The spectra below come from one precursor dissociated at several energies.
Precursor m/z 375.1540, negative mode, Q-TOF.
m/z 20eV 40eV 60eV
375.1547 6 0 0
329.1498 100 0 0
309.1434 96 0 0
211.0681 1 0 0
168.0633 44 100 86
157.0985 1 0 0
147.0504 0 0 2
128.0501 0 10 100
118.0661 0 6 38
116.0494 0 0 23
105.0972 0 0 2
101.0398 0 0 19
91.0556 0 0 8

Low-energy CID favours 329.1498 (C16H20F3N2O2-), whereas high-energy CID favours 128.0501 (C9H6N-).
1. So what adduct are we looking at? [M+HCOO]-
2. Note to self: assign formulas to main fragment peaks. 329.1498 C16H20F3N2O2-; 168.0633 C9H8F2N-; 128.0501 C9H6N-; 118.0661 C8H8N-; 116.0494 C8H6N-; 101.0398 C8H5-
3. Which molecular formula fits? C16H21F3N2O2
4. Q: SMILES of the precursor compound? CC1(C)C(O)CC1NC(=O)NC(Cc1ccccc1)C(F)(F)F
